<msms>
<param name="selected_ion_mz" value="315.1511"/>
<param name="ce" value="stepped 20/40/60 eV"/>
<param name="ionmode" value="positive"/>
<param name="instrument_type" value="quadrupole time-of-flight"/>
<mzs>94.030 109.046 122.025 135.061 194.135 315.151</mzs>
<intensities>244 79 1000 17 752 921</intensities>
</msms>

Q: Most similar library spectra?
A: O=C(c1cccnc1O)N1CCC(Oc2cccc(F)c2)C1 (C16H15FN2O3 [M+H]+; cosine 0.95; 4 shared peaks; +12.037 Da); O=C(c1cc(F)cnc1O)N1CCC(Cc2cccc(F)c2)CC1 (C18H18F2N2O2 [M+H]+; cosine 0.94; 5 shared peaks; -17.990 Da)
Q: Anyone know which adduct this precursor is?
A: [M+H]+
Q: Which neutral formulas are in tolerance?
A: C20H23ClO (+0.3 ppm), C18H19FN2O2 (+2.4 ppm), C17H24ClFO2 (-3.4 ppm), C21H18N2O (+6.1 ppm); 40 CHNOPSFCl formulas within 10 ppm
Q: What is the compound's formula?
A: C18H19FN2O2
Q: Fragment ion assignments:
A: 194.135 C12H17FN+; 122.025 C6H4NO2+; 109.046 C7H6F+
Q: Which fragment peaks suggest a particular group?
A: 109.046 = fluorobenzyl
Q: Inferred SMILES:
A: O=C(c1ccc[nH]c1=O)N1CCC(Cc2ccc(F)cc2)CC1
